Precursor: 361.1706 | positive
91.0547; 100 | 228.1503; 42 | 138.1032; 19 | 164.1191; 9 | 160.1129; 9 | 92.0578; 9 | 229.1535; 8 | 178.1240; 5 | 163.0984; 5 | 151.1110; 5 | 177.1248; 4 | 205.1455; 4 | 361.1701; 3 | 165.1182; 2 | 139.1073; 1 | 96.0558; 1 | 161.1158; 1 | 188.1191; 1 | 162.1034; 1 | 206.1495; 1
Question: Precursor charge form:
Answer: [M+H]+
Question: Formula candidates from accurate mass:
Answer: C19H30Cl2O2 (+2.9 ppm), C14H24N4O7 (-3.3 ppm), C18H24N4O2S (+3.7 ppm), C20H22F2N2O2 (-4.5 ppm), C12H29ClN4O4S (+9.8 ppm); 72 CHNOPSFCl formulas within 10 ppm
Question: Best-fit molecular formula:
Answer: C18H24N4O2S
Question: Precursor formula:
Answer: C18H25N4O2S+
Question: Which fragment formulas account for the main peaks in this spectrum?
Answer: 205.1455 C11H17N4+; 164.1191 C9H14N3+; 163.0984 C8H11N4+; 138.1032 C7H12N3+; 91.0547 C7H7+
Question: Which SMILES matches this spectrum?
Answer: O=S(=O)(Cc1ccccc1)N1CCCC1c1nnc2n1CCCCC2
Question: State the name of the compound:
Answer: 1-phenylmethanesulfonyl-2-{5H,6H,7H,8H,9H-[1,2,4]triazolo[4,3-a]azepin-3-yl}pyrrolidine
Question: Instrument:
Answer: Bruker timsTOF Pro 2
Question: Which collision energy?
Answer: 40 eV
Question: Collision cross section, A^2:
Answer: 178.8
